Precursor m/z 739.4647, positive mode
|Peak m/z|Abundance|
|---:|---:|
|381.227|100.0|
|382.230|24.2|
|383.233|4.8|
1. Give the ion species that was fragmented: [2M+Na]+
2. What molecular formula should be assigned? C20H30N4O2
3. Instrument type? Bruker timsTOF Pro 2
4. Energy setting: 40 eV
5. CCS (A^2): 268.1
